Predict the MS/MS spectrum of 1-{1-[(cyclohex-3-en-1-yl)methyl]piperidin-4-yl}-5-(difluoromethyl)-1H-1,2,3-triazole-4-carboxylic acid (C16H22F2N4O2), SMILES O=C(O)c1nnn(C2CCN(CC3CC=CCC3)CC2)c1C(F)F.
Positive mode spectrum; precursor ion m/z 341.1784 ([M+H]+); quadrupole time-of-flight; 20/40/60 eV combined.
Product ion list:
80.050	33
91.055	52
93.071	55
95.086	99
96.081	32
98.097	543
105.070	34
124.112	55
136.112	43
146.077	35
148.093	35
158.079	40
160.093	58
174.128	74
178.159	307
189.119	47
215.137	99
269.183	450
297.189	999
341.179	414
